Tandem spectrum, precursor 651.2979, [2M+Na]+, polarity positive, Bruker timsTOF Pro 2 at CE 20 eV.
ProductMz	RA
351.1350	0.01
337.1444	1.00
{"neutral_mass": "314.1543", "formula": "C17H19FN4O"}
